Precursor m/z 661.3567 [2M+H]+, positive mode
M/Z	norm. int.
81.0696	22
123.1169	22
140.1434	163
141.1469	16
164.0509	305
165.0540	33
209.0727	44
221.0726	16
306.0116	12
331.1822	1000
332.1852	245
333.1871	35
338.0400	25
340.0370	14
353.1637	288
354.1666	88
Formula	C19H23FN2O2
Precursor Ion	C38H47F2N4O4+
Fragments	331.1822 C19H24FN2O2+, 164.0509 C9H7FNO+, 140.1434 C9H18N+
Rdbe	9
Name	4-(decahydroquinoline-1-carbonyl)-7-fluoro-1,2,3,4-tetrahydroquinolin-2-one
Smiles	O=C1CC(C(=O)N2CCCC3CCCCC32)c2ccc(F)cc2N1
Instrument	Bruker timsTOF Pro 2
Collision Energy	stepped 20/40/60 eV
Ccs	248.4
